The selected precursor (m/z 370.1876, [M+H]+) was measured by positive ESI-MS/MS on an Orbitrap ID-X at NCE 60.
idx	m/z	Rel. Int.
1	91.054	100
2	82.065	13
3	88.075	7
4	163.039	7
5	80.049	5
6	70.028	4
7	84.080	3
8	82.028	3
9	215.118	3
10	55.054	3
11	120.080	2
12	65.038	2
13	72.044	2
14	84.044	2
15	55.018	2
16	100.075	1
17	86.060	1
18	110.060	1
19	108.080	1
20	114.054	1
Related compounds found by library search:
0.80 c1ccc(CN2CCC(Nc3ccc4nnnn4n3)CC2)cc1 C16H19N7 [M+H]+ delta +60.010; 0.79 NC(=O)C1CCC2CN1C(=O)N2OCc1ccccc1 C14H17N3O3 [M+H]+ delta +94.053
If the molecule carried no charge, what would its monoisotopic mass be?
369.1801
What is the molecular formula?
C19H23N5O3
Determine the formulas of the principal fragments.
91.054 C7H7+, 88.075 C4H10NO+, 82.065 C5H8N+, 80.049 C5H6N+, 70.028 C3H4NO+
Which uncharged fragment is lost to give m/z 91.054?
C12H17N5O3
Structure, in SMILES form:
O=C1CC(Cn2cc(C(=O)N3CCOCC3)nn2)CN1Cc1ccccc1
